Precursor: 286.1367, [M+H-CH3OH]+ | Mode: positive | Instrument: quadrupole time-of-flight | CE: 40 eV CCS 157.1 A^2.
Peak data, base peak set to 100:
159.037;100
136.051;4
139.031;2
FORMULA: C14H21F2N3O3
PRECURSOR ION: C13H18F2N3O2+
SMILES: COC(=O)C(C)(C)C(C)(C)NC(=O)c1cnn(C)c1C(F)F
